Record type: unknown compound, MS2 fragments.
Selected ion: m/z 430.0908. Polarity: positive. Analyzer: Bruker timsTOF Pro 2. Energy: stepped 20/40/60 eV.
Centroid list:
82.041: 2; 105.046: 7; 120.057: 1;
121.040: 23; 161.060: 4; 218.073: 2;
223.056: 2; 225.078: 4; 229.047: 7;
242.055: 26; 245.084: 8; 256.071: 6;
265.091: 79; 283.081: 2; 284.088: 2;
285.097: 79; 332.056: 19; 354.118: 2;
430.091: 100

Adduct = [M+H]+
Neutral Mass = 429.0831
Precursor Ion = C15H15F3N7O3S+
Fragments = 332.056 C12H10N7O3S+; 285.097 C12H12F3N4O+; 242.055 C10H7F3N3O+
Formula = C15H14F3N7O3S
Rdbe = 11
Groups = sulfonamide, pyridine, pyrrolidine, trifluoromethyl
Smiles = Cn1nncc1S(=O)(=O)N1CCC(c2nc(-c3ccncc3)no2)(C(F)(F)F)C1
